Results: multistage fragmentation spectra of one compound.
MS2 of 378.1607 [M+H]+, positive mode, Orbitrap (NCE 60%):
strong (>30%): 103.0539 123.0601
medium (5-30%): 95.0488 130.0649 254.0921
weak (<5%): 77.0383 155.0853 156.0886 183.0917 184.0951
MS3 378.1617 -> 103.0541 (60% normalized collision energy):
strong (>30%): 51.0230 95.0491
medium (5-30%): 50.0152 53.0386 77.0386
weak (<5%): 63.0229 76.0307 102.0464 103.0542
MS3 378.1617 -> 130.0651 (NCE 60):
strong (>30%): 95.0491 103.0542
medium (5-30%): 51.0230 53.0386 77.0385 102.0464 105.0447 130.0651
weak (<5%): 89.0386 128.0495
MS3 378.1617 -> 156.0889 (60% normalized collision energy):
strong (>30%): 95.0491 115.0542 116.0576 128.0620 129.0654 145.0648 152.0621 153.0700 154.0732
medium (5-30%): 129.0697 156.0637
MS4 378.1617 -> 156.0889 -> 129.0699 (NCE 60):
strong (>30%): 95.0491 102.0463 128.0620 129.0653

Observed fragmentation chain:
C22H21FN3O2+ -(C14H14FN3O2)-> C8H7+
C22H21FN3O2+ -(C13H13FN2O2)-> C9H8N+
What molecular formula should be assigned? C22H20FN3O2. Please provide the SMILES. CN1C(=O)C(NCCc2ccc(F)cc2)=C(c2c(C)[nH]c3ccccc23)C1=O. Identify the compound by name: IM-12.
